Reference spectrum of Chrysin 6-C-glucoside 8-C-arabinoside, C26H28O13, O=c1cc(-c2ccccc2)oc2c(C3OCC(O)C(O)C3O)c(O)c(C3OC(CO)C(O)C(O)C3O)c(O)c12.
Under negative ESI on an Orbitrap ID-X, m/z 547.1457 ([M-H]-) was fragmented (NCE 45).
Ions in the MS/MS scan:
s [30-100%]: m/z 367.081 [C20H15O7-] 337.071 [C19H13O6-]
m [5-30%]: m/z 457.113 [C23H21O10-] 427.103 [C22H19O9-] 397.092 [C21H17O8-] 379.081 [C21H15O7-] 349.071 [C20H13O6-] 309.076 [C18H13O5-]
w [0-5%]: m/z 547.145 [C26H27O13-] 295.060 [C17H11O5-] 281.080 [C17H13O4-] 221.045
